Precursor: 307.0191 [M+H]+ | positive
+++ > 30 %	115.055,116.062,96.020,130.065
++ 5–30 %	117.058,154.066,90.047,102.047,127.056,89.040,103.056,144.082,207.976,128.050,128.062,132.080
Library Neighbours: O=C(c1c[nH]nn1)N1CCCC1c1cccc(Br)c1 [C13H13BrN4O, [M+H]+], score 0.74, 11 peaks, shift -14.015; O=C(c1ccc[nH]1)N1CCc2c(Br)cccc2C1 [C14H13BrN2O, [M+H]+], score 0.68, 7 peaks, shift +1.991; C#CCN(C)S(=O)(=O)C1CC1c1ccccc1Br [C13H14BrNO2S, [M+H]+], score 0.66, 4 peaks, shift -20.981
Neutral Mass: 306.0116
Formula: C12H11BrN4O
Fragments: 144.082 C10H10N+; 130.065 C9H8N+; 116.062 C9H8+; 115.055 C9H7+; 96.020 C3H2N3O+
Smiles: O=C(NC1(c2cccc(Br)c2)CC1)c1c[nH]nn1
Instrument: Bruker timsTOF Pro 2
Collision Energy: 60 eV
Ccs: 163.2
